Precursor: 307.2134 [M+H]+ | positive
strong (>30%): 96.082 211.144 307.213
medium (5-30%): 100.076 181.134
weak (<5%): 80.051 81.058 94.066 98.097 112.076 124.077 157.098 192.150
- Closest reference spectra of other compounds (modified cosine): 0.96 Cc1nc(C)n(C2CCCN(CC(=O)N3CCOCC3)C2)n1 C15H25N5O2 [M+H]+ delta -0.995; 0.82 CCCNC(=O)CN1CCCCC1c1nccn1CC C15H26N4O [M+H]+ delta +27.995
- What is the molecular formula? C16H26N4O2
- Exercise: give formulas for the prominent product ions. 211.144 C11H19N2O2+; 181.134 C10H17N2O+; 100.076 C5H10NO+; 96.082 C6H10N+
- Structural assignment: Cc1cc(C)n(C2CCCN(CC(=O)N3CCOCC3)C2)n1
- Instrument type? Bruker timsTOF Pro 2
- Energy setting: stepped 20/40/60 eV
- Collision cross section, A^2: 172.8
